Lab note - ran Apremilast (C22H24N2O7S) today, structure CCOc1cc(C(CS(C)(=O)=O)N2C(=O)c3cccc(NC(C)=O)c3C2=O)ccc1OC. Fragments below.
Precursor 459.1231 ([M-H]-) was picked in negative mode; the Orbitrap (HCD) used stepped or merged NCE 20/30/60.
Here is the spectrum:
peak_list <- data.frame(m_z = c(44.9979, 63.9620, 78.9855, 93.0012, 160.0402, 161.0352, 187.0144, 202.0498, 203.0454, 379.1302, 395.1592, 399.1042, 441.1099, 459.1213),
  rel_int = c(5, 47, 80, 10, 8, 51, 13, 11, 48, 10, 6, 6, 9, 100),
  assignment = c(NA, "O2S-", "CH3O2S-", "C2H5O2S-", "C9H6NO2-", "C8H5N2O2-", "C9H3N2O3-", "C11H8NO3-", "C10H7N2O3-", "C21H19N2O5-", NA, NA, "C22H21N2O6S-", "C22H23N2O7S-"))
